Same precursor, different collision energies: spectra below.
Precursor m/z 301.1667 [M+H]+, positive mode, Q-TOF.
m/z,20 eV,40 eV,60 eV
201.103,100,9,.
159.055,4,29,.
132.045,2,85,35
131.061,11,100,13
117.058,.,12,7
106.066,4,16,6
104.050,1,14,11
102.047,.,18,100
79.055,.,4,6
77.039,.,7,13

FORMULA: C16H20N4O2
NAME: 3-cyclopropyl-1-[phenyl(5-propyl-1,2,4-oxadiazol-3-yl)methyl]urea
SMILES: CCCc1nc(C(NC(=O)NC2CC2)c2ccccc2)no1
